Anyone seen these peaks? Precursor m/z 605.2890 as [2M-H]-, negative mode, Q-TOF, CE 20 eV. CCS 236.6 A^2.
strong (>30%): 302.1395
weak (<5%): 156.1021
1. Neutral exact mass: 303.1471
2. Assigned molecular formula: C17H21NO4
3. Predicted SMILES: O=C(O)CCC1CCCN(C(=O)C2COc3ccccc32)C1
4. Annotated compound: 3-[1-(2,3-dihydro-1-benzofuran-3-carbonyl)piperidin-3-yl]propanoic acid
